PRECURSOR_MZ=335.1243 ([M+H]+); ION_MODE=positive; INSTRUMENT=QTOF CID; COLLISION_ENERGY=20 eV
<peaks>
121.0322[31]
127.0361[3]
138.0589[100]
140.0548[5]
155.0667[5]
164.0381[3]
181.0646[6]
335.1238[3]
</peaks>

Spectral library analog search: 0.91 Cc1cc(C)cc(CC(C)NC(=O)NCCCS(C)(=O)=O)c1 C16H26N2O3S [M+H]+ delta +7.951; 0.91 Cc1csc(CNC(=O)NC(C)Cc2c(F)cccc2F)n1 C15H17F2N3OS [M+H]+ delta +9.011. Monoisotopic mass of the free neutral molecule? 334.1163. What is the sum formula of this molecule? C14H20F2N2O3S. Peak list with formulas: 155.0667 C9H9F2+; 138.0589 C4H12NO2S+; 127.0361 C7H5F2+; 121.0322 C4H9O2S+. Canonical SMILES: CCC(NC(=O)NCCCS(C)(=O)=O)c1cc(F)ccc1F.
